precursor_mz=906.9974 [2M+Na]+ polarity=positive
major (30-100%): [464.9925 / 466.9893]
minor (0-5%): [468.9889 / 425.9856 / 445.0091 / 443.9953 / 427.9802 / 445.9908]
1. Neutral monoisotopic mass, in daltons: 442.0036
2. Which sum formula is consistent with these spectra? C15H14ClF3N2O4S2
3. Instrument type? Bruker timsTOF Pro 2
4. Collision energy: 40 eV
5. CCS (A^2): 261.1
